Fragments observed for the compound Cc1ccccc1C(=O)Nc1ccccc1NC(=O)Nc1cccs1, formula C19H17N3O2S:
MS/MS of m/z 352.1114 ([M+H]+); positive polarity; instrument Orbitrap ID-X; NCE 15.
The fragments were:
pic 100.022 / 0.19 "C4H6NS+"
pic 119.049 / 1.00 "C8H7O+"
pic 227.118 / 0.65 "C14H15N2O+"
pic 253.097 / 0.49 "C15H13N2O2+"
